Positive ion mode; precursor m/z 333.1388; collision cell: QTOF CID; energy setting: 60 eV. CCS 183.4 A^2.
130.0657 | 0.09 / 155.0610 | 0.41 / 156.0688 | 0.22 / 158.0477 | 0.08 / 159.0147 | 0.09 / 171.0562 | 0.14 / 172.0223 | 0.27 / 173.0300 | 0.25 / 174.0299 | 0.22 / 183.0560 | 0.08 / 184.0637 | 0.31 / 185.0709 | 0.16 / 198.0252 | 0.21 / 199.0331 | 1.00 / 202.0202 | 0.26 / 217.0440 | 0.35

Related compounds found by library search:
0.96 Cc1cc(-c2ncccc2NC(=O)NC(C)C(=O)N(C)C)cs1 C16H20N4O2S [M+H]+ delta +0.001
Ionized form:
[M+H]+
Identify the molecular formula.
C16H20N4O2S
Suggested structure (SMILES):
Cc1ccc(-c2ncccc2NC(=O)NC(C)C(=O)N(C)C)s1
